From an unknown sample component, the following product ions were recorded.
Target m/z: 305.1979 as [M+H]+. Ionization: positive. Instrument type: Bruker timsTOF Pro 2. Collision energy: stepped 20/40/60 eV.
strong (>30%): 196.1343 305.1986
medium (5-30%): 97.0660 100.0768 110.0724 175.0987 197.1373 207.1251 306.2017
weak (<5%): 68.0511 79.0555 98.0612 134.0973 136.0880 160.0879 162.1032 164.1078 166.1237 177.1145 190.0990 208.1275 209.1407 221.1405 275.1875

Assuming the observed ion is [M+H]+, M is 305.1979 - 1.0073 = 304.1906 Da.
12 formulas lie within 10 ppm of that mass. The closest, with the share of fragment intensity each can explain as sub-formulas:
C13H25FN4O3 -1.5 ppm, 92%
C16H24N4O2 +2.3 ppm, 92%
C14H29N2O3P -3.1 ppm, 85%
Candidate C16H24N4O2 preferred (+2.3 ppm, RDBE 7); candidates such as C13H25FN4O3 achieve the same coverage only with more heteroatom kinds.
Going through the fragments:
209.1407 C10H17N4O+, loss of C6H8O
207.1251 C10H15N4O+, loss of C6H10O
196.1343 C11H18NO2+, loss of C5H7N3
175.0987 C9H11N4+, loss of C7H14O2
110.0724 C5H8N3+, loss of C11H17NO2
100.0768 C5H10NO+, loss of C11H15N3O
97.0660 C6H9O+, loss of C10H16N4O
Suggested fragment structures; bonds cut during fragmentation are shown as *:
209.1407 *N1CC(OC)CC1c1nc(C2CC2)n[nH]1
207.1251 *N1CC(OC)CC1c1nc(C2CC2)n[nH]1
196.1343 *C1CC(OC)CN1CC1=CCCOC1
175.0987 *C1CC(c2nc(C3CC3)n[nH]2)N(*)C1
The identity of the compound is C1(CN2CC(OC)CC2c2nc(C3CC3)n[nH]2)=CCCOC1, formula C16H24N4O2.
